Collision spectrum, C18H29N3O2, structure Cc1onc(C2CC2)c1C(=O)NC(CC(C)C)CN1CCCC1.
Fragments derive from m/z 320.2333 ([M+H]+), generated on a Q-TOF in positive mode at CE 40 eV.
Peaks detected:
#m/e | RA | label
249.1604 | 37 | C14H21N2O2+
207.1496 | 41 | C12H19N2O+
193.0977 | 10 | C10H13N2O2+
180.1381 | 3 | C11H18NO+
154.1595 | 25 | C10H20N+
151.0872 | 4 | C8H11N2O+
151.0512 | 12 | C7H7N2O2+
150.0552 | 8 | C8H8NO2+
149.0714 | 55 | C8H9N2O+
137.0713 | 4 | C7H9N2O+
125.0713 | 5 | C6H9N2O+
123.0562 | 4 | C6H7N2O+
122.0607 | 6 | C7H8NO+
109.0402 | 7 | C5H5N2O+
108.0449 | 50 | C6H6NO+
107.0610 | 100 | C6H7N2+
100.1127 | 7 | C6H14N+
84.0815 | 18 | C5H10N+
83.0861 | 13 | C6H11+
80.0501 | 19 | C5H6N+
Collision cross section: 182.1
